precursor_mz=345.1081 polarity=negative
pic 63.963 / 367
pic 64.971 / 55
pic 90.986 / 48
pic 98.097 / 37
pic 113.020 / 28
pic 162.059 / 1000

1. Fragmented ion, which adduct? [M-H]-
2. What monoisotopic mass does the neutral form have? 346.1163
3. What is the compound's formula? C15H20F2N2O3S
4. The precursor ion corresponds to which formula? C15H19F2N2O3S-
5. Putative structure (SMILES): CC1CN(C(=O)NC(C)c2cccc(F)c2F)CCS(=O)(=O)C1
6. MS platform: Bruker timsTOF Pro 2
7. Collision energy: 40 eV
8. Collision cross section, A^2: 175.5
